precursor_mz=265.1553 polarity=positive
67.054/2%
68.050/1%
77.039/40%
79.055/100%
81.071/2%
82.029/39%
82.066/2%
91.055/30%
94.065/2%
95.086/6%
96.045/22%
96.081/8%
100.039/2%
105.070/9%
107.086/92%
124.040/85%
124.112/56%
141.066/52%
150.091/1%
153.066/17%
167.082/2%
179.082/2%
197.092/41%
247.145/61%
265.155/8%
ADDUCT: [M+H]+
FORMULA: C14H20N2O3
PRECURSOR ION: C14H21N2O3+
FRAGMENTS: 247.145 C14H19N2O2+; 197.092 C9H13N2O3+; 141.066 C6H9N2O2+; 124.112 C8H14N+; 124.040 C6H6NO2+; 107.086 C8H11+; 79.055 C6H7+; 77.039 C6H5+
RDBE: 6
SMILES: Cc1cc(CC(=O)N2CCC(O)CC23CCC3)on1
INSTRUMENT: Bruker timsTOF Pro 2
COLLISION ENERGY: stepped 20/40/60 eV
CCS: 161.9
